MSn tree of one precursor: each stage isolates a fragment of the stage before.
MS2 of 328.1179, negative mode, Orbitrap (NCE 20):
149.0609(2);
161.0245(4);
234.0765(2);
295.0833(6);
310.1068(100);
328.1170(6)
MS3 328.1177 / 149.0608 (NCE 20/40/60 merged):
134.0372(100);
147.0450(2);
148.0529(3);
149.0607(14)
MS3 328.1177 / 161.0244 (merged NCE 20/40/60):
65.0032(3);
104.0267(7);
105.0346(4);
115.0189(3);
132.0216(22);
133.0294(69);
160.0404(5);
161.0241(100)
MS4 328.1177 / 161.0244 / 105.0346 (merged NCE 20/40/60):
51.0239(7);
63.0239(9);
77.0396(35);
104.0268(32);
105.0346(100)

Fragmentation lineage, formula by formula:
C18H18NO5-, minus C9H9NO3 gives C9H9O2-
C18H18NO5-, minus C9H13NO2 gives C9H5O3-, minus C2O2 gives C7H5O-
- In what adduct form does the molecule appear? [M-H]-
- Which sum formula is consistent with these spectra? C18H19NO5
- So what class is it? Cinnamic acids and derivatives / Hydroxycinnamic acids and derivatives
- Please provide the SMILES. COc1cc(C=CC(=O)NCC(O)c2ccc(O)cc2)ccc1O
- What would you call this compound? N-trans-Feruloyloctopamine
- Which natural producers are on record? Solanum melongena, Caroxylon tetrandrum, Solanum tuberosum, Antidesma pentandrum, among others
